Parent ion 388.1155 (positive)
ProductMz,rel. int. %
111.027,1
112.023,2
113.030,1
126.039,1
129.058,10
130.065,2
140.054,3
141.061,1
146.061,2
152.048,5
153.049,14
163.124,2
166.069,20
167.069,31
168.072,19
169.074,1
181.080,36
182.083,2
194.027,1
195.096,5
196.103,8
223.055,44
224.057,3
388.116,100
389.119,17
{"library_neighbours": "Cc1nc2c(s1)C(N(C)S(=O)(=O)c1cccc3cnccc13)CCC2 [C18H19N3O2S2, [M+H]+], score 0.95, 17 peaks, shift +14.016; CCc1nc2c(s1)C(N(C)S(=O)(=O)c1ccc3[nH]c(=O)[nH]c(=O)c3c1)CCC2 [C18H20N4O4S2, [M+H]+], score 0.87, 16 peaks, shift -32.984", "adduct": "[M+H]+", "formula": "C19H21N3O2S2", "groups": "sulfonamide; benzene ring; pyridine; thiazole", "smiles": "CCc1nc2c(s1)C(N(C)S(=O)(=O)c1cccc3cnccc13)CCC2", "name": "N-(2-ethyl-4,5,6,7-tetrahydro-1,3-benzothiazol-7-yl)-N-methylisoquinoline-5-sulfonamide", "instrument": "Bruker timsTOF Pro 2", "collision_energy": "20/40/60 eV combined", "ccs": "191.1"}
